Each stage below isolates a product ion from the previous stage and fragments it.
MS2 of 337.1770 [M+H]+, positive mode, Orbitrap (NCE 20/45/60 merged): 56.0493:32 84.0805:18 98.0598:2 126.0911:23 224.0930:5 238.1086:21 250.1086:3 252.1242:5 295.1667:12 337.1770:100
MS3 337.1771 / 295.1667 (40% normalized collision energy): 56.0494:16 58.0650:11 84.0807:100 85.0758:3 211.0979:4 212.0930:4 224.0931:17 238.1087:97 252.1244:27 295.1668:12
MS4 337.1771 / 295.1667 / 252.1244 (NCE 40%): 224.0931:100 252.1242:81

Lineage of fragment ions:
C18H21N6O+, minus C2H2O gives C16H19N6+, minus C2H5N gives C14H14N5+
1. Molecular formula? C18H20N6O
2. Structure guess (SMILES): CC(=O)N1CCCN(c2cc(-c3ccccc3)nc3ncnn23)CC1
